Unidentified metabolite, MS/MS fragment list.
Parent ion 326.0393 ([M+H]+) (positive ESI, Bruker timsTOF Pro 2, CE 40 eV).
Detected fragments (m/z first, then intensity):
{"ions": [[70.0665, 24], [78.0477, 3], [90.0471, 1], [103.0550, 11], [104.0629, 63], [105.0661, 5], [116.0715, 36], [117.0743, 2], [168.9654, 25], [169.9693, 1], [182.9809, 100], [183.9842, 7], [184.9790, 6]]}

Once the [M+H]+ adduct is accounted for, M = 326.0393 - 1.0073 = 325.0320 Da.
The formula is C14H16BrNO3 (+2.1 ppm, RDBE 7).
Fragment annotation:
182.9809 C8H8Br+, loss of C6H9NO3
168.9654 C7H6Br+, loss of C7H11NO3
116.0715 C5H10NO2+, loss of C9H7BrO
104.0629 C8H8+, loss of C6H9BrNO3
70.0665 C4H8N+, loss of C10H9BrO3; pyrrolinium (proline/pyrrolidine immonium)
Possible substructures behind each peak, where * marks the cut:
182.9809 *CCc1ccccc1Br
168.9654 *Cc1ccccc1Br
116.0715 *N1CCCC1C(=O)O
104.0629 *CCc1ccccc1*
What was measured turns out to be O=C(O)C1CCCN1C(=O)CCc1ccccc1Br, i.e. C14H16BrNO3.
Stereochemistry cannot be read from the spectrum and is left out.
